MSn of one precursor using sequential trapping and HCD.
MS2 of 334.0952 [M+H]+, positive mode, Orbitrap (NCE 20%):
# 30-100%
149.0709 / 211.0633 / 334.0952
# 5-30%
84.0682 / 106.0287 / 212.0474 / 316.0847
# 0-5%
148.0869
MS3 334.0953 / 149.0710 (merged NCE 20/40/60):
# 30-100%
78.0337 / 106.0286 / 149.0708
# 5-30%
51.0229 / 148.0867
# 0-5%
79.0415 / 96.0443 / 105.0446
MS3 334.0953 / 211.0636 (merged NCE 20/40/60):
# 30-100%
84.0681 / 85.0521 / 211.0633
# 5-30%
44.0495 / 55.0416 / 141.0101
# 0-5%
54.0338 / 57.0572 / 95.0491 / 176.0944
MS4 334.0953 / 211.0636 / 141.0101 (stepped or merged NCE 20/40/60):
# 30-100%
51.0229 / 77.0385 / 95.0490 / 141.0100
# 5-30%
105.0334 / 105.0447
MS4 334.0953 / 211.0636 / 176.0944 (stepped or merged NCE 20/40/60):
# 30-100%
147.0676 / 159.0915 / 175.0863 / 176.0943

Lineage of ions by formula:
C16H17ClN3O3+, minus C8H8ClNO2 gives C8H9N2O+
C16H17ClN3O3+, minus C6H5NO2 gives C10H12ClN2O+, minus C3H6N2 gives C7H6ClO+
C16H17ClN3O3+, minus C6H5NO2 gives C10H12ClN2O+, minus Cl gives C10H12N2O+
Empirical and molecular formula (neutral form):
C16H16ClN3O3
Inferred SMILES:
O=C(COc1ccccc1Cl)NCCNC(=O)c1cccnc1
